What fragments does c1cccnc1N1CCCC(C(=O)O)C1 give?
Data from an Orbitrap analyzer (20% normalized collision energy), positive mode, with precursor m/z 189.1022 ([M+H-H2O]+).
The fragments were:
#mass/charge,Abund,ion
96.0444,3,C5H6NO+
133.0761,2,C8H9N2+
161.1075,29,C10H13N2+
171.0918,4,C11H11N2+
189.1025,100,C11H13N2O+
